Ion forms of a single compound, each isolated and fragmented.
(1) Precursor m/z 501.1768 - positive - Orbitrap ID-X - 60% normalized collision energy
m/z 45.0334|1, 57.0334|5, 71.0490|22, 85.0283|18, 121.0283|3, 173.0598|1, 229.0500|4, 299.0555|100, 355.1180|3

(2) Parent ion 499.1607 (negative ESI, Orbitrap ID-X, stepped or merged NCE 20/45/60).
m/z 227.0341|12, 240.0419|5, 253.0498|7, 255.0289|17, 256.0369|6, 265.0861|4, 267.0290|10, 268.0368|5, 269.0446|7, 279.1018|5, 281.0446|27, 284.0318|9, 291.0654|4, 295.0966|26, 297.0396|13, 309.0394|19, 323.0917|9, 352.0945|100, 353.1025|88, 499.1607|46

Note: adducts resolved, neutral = 500.1695 from 501.1768 as [M+H]+; 500.1680 from 499.1607 as [M-H]-.
Formula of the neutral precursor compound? C26H28O10. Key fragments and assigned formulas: from the [M-H]- precursor, 353.1025 C20H17O6-; 352.0945 C20H16O6-; 309.0394 C17H9O6-; 295.0966 C18H15O4-; 281.0446 C16H9O5-. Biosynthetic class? Shikimates and Phenylpropanoids / Flavonoids. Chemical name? Baohuoside II. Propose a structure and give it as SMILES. CC(C)=CCc1c(O)cc(O)c2c(=O)c(OC3OC(C)C(O)C(O)C3O)c(-c3ccc(O)cc3)oc12. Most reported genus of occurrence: Epimedium.
